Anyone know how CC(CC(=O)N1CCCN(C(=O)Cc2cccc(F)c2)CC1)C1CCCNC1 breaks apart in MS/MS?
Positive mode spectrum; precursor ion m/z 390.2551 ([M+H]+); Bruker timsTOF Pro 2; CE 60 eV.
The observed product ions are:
110.0968=999 [C7H12N+];101.1078=91 [C5H13N2+];109.0450=67 [C7H6F+];154.1229=59 [C9H16NO+];82.0656=31 [C5H8N+];194.0980=22 [C11H13FNO+]
CCS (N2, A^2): 184.9
